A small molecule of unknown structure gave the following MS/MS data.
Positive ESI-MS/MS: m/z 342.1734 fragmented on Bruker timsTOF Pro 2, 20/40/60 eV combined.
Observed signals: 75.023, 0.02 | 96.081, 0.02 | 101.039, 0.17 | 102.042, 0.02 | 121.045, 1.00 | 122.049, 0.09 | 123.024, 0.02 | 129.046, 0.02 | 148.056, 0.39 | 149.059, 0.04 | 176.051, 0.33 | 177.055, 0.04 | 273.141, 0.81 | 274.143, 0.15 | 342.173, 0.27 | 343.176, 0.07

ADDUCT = [M+H]+
FORMULA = C18H20FN5O
GROUPS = tertiary amine, benzene ring, piperidine, aryl fluoride
SMILES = Fc1cccc(-c2nc(CN3CCCCC3Cn3cncn3)co2)c1
